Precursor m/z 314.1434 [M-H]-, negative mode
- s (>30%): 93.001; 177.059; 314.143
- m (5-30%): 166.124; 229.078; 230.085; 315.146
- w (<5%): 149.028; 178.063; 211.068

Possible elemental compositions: C15H25NO4S (+0.8 ppm), C8H20ClF2N9 (+2.7 ppm), C15H22FNO5 (+7.9 ppm); 32 CHNOPSFCl formulas within 10 ppm
Predicted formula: C15H25NO4S
Loss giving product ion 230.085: C5H8O
Which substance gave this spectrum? N-({[1,1'-bi(cyclopropane)]-1-yl}methyl)-2-(oxane-4-sulfonyl)propanamide
Compound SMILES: CC(C(=O)NCC1(C2CC2)CC1)S(=O)(=O)C1CCOCC1
Instrument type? Bruker timsTOF Pro 2
Collision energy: 20 eV
Collision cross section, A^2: 177.0
